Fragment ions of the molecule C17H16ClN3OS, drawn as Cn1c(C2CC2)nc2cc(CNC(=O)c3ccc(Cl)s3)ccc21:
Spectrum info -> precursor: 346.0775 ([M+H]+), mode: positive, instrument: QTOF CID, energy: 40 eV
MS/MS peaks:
'144.069': 2
'144.952': 9
'145.077': 5
'159.093': 3
'170.084': 10
'171.092': 21
'173.108': 9
'184.101': 3
'185.108': 100
'186.115': 66
'200.119': 9
'228.114': 14
'346.078': 59
